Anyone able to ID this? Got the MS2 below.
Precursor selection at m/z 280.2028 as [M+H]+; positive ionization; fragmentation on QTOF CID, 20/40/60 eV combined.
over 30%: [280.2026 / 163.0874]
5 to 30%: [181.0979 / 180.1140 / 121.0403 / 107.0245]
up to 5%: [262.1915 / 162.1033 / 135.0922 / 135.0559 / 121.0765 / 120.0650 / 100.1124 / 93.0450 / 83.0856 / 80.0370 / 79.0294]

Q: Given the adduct [M+H]+, what is the neutral mass? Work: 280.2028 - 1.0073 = 279.1955 Da.
Of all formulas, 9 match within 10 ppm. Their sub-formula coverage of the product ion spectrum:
C8H25N9S +0.6 ppm, 2%
C15H25N3O2 +3.0 ppm, 97%
C10H26ClN7 +6.1 ppm, 77%
C8H22FN9O +8.6 ppm, 72%
C10H23F2N7 -9.9 ppm, 2%
Fragment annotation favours C15H25N3O2, with a +3.0 ppm error and RDBE of 5.
Product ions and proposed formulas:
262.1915 C15H24N3O+, loss of water (H2O)
180.1140 C9H14N3O+, loss of C6H12O
163.0874 C9H11N2O+, loss of C6H15NO
162.1033 C9H12N3+, loss of C6H14O2
121.0765 C7H9N2+, loss of C8H17NO2
121.0403 C6H5N2O+, loss of C9H21NO
107.0245 C5H3N2O+, loss of C10H23NO
Possible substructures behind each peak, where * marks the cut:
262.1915 *CCC(NC(=O)c1cn2c(n1)CCC(C)C2)C(C)C
180.1140 *NC(=O)c1cn2c(n1)CCC(C)C2
163.0874 *C(=O)c1cn2c(n1)CCC(C)C2
121.0765 *c1cn2c(n1)CCC(*)C2
The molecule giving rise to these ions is CC1CCc2nc(C(=O)NC(CCO)C(C)C)cn2C1 (C15H25N3O2).
